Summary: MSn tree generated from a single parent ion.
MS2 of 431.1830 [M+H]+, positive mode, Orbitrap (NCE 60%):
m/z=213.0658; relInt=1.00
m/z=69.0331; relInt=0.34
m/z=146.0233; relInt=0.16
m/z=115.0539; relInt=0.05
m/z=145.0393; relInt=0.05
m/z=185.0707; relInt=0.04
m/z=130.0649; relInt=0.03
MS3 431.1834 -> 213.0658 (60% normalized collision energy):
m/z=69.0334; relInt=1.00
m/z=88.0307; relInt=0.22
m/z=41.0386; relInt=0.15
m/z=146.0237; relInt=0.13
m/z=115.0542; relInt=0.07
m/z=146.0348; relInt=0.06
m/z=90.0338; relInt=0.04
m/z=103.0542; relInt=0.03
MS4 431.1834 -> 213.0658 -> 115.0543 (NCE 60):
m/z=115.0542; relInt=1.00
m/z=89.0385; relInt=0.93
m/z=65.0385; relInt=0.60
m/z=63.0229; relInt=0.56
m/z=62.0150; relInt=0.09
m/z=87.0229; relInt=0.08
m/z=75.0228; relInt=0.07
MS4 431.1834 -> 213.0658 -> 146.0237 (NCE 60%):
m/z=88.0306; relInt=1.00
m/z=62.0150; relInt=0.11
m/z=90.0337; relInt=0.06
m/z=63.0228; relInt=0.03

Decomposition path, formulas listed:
C23H23N6O3+ -(C11H14N4O)-> C12H9N2O2+
Assigned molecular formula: C23H22N6O3. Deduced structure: C1CN(C(=O)c2ccc(-c3noc(C4CC4)n3)cc2)CCCN1c1nc2ncccc2o1. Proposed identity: 1-[4-(5-CYCLOPROPYL-1,2,4-OXADIAZOL-3-YL)BENZOYL]-4-{[1,3]OXAZOLO[4,5-B]PYRIDIN-2-YL}-1,4-DIAZEPANE.
